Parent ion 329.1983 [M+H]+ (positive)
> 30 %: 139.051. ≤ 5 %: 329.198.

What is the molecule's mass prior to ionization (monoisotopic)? 328.1899. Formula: C18H24N4O2. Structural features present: amide, methoxy, aniline nitrogen, benzene ring, piperazine, pyrazole. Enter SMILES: n1(C)ncc(C(=O)N2CCN(c3ccccc3)CC2CC)c1OC. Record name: 2-ethyl-1-(5-methoxy-1-methyl-1H-pyrazole-4-carbonyl)-4-phenylpiperazine. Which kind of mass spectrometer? Bruker timsTOF Pro 2. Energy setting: 20 eV. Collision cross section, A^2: 180.8.
